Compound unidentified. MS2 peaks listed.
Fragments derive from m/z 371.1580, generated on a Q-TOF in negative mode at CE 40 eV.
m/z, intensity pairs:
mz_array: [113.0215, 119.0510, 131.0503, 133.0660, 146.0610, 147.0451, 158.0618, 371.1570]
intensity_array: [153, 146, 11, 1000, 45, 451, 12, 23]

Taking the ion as [M-H]-, the neutral mass is 371.1580 + 1.0073 = 372.1653 Da.
Candidate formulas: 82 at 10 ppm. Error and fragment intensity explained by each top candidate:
C16H28N4O2S2 -0.2 ppm, 100%
C21H22F2N2O2 +0.9 ppm, 100%
C14H22F2N8S -0.9 ppm, 100%
C16H20N8O3 -1.5 ppm, 100%
C15H24N4O7 +2.1 ppm, 100%
C21H22F2N2O2 and C16H20N8O3 tie on the fragments. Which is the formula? C21H22F2N2O2 (+0.9 ppm, RDBE 11).
Going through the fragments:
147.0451 C9H7O2-, loss of C12H14F2N2
146.0610 C9H8NO-, loss of C12H13F2NO
133.0660 C9H9O-, loss of C12H12F2N2O
113.0215 C6H3F2-, loss of C15H18N2O2
The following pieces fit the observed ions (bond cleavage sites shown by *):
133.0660 *C1COc2ccccc2C1
113.0215 *c1ccc(F)c(F)c1
Top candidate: N-[2-(3,4-difluorophenyl)-1-methylpyrrolidin-3-yl]-3,4-dihydro-2H-1-benzopyran-3-carboxamide, C21H22F2N2O2, SMILES CN1CCC(NC(=O)C2COc3ccccc3C2)C1c1ccc(F)c(F)c1
